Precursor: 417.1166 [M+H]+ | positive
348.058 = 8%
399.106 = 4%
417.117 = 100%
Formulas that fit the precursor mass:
C12H25ClF4N4OS2 (-0.3 ppm), C20H15F3N4O3 (-0.7 ppm), C16H27Cl2FN2O3S (-2.5 ppm), C15H24ClF6O2P (-3.2 ppm), C11H23F3N2O9S (+4.1 ppm); 114 CHNOPSFCl formulas within 5 ppm
Proposed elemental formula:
C20H15F3N4O3
Annotate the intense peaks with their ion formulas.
399.106 C20H14F3N4O2+; 348.058 C19H8F2N3O2+
Assigned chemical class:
Organoheterocyclic compounds > Diazanaphthalenes > Naphthyridines
Please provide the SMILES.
NC1C2CN(c3nc4c(cc3F)c(=O)c(C(=O)O)cn4-c3ccc(F)cc3F)CC12
Name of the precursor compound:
Trovafloxacin
Instrument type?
Orbitrap ID-X
Which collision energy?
20% (normalized)
